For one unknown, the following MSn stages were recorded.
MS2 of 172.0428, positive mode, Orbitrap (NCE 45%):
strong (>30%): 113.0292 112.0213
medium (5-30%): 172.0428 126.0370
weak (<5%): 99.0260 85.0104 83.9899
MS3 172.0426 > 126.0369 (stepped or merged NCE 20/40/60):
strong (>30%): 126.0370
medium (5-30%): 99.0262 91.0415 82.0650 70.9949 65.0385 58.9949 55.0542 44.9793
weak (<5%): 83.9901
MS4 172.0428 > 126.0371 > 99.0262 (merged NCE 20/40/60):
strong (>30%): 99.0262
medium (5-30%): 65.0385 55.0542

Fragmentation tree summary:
C7H10NO2S+ -(CH2O2)-> C6H8NS+ -(CHN)-> C5H7S+
ADDUCT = [M+H]+
FORMULA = C7H9NO2S
SMILES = O=C(O)CCc1scnc1C
